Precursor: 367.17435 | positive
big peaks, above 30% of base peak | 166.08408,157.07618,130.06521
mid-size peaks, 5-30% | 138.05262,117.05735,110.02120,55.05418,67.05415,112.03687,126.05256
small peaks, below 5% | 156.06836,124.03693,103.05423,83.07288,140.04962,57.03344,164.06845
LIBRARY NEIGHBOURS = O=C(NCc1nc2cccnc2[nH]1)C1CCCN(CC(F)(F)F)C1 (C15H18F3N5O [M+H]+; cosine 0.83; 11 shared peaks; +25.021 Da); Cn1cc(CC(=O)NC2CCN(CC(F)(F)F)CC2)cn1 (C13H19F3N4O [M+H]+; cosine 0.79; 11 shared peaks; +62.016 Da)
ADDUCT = [M+H]+
FORMULA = C18H21F3N4O
FRAGMENTS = 166.08408 C7H11F3N+, 157.07618 C10H9N2+, 130.06521 C9H8N+
RDBE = 9
SMILES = O=C(NCc1ccccc1-n1cccn1)C1CCCN(CC(F)(F)F)C1
INSTRUMENT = Orbitrap ID-X
COLLISION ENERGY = 60% (normalized)
